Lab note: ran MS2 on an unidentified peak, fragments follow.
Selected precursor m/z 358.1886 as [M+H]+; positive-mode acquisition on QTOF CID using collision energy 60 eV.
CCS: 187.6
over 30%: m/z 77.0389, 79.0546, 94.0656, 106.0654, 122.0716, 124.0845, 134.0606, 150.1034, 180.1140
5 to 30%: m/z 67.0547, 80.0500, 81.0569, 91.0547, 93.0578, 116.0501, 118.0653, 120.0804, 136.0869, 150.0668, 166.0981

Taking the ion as [M+H]+, the neutral mass is 358.1886 - 1.0073 = 357.1813 Da.
Accurate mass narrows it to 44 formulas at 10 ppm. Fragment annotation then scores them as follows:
C15H24FN5O4 +0.3 ppm, 100%
C18H23N5O3 +3.5 ppm, 100%
C15H27N5O3S -6.0 ppm, 100%
C12H24N9O2P +6.3 ppm, 100%
Tie-break: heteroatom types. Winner C18H23N5O3 (+3.5 ppm, RDBE 10); runner-up C15H24FN5O4 needs more element kinds.
The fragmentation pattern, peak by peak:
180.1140 C9H14N3O+, loss of C9H10N2O2
150.1034 C8H12N3+, loss of C10H12N2O3
122.0716 C6H8N3+, loss of C12H16N2O3
79.0546 C6H7+, loss of C12H17N5O3
77.0389 C6H5+, loss of C12H19N5O3
Hence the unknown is COCCn1nnc2c1CC(c1nc(-c3occc3C(C)C)no1)CC2, corresponding to C18H23N5O3.
